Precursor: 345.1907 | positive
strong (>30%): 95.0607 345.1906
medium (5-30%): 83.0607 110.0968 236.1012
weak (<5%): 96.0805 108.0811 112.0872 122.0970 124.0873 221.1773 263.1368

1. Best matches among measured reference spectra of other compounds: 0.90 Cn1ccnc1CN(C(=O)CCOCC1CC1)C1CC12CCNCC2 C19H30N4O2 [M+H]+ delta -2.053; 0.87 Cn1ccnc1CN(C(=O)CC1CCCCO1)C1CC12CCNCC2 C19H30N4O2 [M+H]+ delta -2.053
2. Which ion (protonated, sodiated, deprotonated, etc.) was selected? [M+H]+
3. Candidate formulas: C16H23F3N4O (+3.0 ppm), C9H26FN8O3P (-4.4 ppm), C15H27F3O5 (+6.9 ppm), C21H28O2S (+7.0 ppm); 43 CHNOPSFCl formulas within 10 ppm
4. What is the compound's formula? C16H23F3N4O
5. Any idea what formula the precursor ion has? C16H24F3N4O+
6. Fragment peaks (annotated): 110.0968 C7H12N+; 95.0607 C5H7N2+; 83.0607 C4H7N2+
7. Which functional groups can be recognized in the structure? amide, secondary amine, piperidine, imidazole, trifluoromethyl
8. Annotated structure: Cn1ccnc1CN(C(=O)CCC(F)(F)F)C1CC12CCNCC2
9. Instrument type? Bruker timsTOF Pro 2
10. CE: 20/40/60 eV combined
11. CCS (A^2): 175.1
